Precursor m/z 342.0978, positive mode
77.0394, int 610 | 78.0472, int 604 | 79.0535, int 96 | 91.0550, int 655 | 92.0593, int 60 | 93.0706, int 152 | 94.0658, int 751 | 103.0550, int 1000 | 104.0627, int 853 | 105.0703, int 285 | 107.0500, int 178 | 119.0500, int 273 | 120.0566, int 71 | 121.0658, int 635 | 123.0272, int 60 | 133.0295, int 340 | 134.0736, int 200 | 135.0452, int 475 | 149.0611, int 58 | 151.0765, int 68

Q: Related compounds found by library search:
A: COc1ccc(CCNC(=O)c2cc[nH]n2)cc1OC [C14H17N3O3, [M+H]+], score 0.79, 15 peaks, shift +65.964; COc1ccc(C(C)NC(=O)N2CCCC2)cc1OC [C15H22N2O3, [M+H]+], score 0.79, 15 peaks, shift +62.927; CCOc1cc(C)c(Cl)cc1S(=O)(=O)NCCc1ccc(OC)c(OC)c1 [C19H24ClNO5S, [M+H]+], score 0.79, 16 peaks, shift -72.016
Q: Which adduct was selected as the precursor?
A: [M+H]+
Q: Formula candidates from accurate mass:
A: C16H17F2NO3S (+2.4 ppm), C12H16F4N3O2P (-3.2 ppm), C18H16ClN3O2 (-7.6 ppm); 80 CHNOPSFCl formulas within 10 ppm
Q: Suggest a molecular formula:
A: C16H17F2NO3S
Q: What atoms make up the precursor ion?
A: C16H18F2NO3S+
Q: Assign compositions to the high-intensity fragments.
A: 105.0703 C8H9+
Q: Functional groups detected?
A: sulfone, methoxy, aniline nitrogen, benzene ring
Q: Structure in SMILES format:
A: COc1cc(C(C)Nc2ccccc2)ccc1S(=O)(=O)C(F)F
Q: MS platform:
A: Bruker timsTOF Pro 2
Q: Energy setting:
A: 60 eV
Q: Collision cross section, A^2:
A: 179.8
